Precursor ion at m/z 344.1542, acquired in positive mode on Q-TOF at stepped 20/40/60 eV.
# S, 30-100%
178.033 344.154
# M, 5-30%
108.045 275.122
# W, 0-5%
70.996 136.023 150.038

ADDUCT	[M+H]+
FORMULA	C17H21N5OS
SMILES	Cc1ccc(-c2nc(CN3CCCC(Cn4cncn4)C3)cs2)o1
NAME	1-{[2-(5-methylfuran-2-yl)-1,3-thiazol-4-yl]methyl}-3-[(1H-1,2,4-triazol-1-yl)methyl]piperidine
